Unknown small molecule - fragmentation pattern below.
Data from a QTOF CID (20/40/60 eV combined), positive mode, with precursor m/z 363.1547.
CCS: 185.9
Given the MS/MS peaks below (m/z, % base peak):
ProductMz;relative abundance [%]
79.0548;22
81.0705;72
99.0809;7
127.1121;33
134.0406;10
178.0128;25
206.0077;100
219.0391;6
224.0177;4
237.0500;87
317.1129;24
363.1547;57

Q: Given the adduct [M+H]+, what is the neutral mass? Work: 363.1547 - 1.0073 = 362.1474 Da.
Of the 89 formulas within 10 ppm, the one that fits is C19H23FN2O2S (+2.8 ppm, RDBE 9).
Main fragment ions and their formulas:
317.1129 C17H18FN2OS+, loss of ethanol (C2H6O)
237.0500 C11H10FN2OS+, loss of C8H14O
219.0391 C11H8FN2S+, loss of C8H16O2
206.0077 C10H5FNOS+, loss of C9H19NO
178.0128 C9H5FNS+, loss of C10H19NO2
127.1121 C8H15O+, loss of C11H9FN2OS
99.0809 C6H11O+, loss of C13H13FN2OS
81.0705 C6H9+, loss of C13H15FN2O2S
Parts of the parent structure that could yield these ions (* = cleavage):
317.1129 *C1CC(N(C)C(=O)c2csc(-c3ccccc3F)n2)C1(C)C
237.0500 *N(C)C(=O)c1csc(-c2ccccc2F)n1
206.0077 *C(=O)c1csc(-c2ccccc2F)n1
178.0128 *c1csc(-c2ccccc2F)n1
Conclusion: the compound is CCOC1CC(N(C)C(=O)c2csc(-c3ccccc3F)n2)C1(C)C, formula C19H23FN2O2S.
